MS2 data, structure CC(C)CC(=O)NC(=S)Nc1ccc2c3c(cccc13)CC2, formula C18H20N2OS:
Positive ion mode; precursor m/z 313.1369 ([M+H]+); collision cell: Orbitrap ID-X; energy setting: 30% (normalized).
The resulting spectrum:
s (> 30 %): m/z 229.080, 102.091, 170.096
m (5–30 %): m/z 212.053, 154.078, 57.070, 85.065
w (≤ 5 %): m/z 131.060, 195.092, 219.095
